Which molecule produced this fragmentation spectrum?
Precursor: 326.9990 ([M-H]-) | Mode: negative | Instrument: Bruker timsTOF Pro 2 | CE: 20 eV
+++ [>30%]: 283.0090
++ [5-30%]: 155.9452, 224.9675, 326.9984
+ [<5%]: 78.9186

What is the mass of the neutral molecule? 328.0059
What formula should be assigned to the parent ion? C12H12BrN2O4-
Peak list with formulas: 283.0090 C11H12BrN2O2-; 224.9675 C8H6BrN2O-; 155.9452 C5H3BrN-; 78.9186 Br-
Which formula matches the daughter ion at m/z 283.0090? C11H12BrN2O2-
Observed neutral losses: CO2 (carbon dioxide) to 283.0090
Diagnostic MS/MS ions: 78.9186 = bromide
Which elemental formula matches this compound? C12H13BrN2O4
Equivalents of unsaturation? 7
Groups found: carboxylic acid, amide, pyridine, morpholine, aryl bromide
Best-matching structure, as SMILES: OC(=O)CC1COCCN1C(=O)c1cncc(Br)c1
